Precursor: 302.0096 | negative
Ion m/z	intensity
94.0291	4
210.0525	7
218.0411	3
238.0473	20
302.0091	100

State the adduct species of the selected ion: [M-H]-. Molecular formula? C12H8F3NO3S. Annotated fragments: 94.0291 C5H4NO-. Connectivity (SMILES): O=S(=O)(c1cccc(C(F)(F)F)c1)c1ccc(O)cn1. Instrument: Orbitrap ID-X. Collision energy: 20% (normalized).
